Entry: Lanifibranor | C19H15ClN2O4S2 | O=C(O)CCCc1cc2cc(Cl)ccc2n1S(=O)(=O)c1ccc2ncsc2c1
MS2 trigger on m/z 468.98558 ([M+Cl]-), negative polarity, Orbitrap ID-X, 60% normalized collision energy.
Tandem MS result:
134.00662; 1000 (C7H4NS-)
190.04228; 137 (C11H9ClN-)
197.96796; 304 (C7H4NO2S2-)
297.02499; 159
